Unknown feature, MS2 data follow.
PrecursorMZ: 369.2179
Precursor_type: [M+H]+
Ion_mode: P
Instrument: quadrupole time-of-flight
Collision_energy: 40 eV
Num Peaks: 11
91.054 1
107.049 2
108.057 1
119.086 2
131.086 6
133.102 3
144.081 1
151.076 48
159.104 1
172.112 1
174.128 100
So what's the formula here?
C22H28N2O3
Structure, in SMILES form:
COc1ccc(CNC(=O)C(C)N2CCc3cc(C)ccc3C2)cc1OC
Compound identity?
N-[(3,4-dimethoxyphenyl)methyl]-2-(6-methyl-1,2,3,4-tetrahydroisoquinolin-2-yl)propanamide
